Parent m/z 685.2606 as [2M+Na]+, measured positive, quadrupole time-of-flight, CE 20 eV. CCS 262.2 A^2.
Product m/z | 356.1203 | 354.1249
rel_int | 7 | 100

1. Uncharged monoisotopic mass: 331.1354
2. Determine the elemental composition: C17H21N3O2S
3. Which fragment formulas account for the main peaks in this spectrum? 354.1249 C17H21N3NaO2S+
